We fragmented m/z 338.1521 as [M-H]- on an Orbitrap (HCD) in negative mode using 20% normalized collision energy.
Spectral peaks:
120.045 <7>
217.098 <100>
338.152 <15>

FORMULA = C19H21N3O3
SMILES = O=C(NC(Cc1cccnc1)C(=O)NC1CCOC1)c1ccccc1
